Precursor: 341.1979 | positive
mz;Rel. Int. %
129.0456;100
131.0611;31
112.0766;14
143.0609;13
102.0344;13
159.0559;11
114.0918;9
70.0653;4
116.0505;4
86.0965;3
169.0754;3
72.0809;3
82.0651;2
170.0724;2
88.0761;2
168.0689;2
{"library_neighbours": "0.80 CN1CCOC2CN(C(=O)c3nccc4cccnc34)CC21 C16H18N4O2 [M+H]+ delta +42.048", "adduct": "[M+H]+", "formula": "C19H24N4O2", "smiles": "CN1CCOC(CN(CC2CC2)C(=O)c2nccc3cccnc23)C1", "instrument": "Bruker timsTOF Pro 2", "collision_energy": "60 eV", "ccs": "177.3"}
